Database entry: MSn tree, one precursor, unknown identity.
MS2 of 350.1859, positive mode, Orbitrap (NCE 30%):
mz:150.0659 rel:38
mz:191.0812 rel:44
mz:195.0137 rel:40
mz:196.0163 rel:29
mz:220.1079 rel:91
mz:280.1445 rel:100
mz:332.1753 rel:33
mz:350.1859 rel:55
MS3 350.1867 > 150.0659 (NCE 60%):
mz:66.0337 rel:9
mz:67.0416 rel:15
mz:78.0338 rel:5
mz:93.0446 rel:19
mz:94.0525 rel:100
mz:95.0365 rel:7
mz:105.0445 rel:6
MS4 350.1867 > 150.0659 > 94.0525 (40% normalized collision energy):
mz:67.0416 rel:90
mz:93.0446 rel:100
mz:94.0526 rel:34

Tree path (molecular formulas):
C21H24N3O2+ -(C14H16O)-> C7H8N3O+ -(C2H2NO)-> C5H6N2+
adduct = [M+H-H2O]+
formula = C21H25N3O3
smiles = C1CN(C(=O)c2ccnc(NC(=O)C(C)C)c2)CCC1(O)c1ccccc1
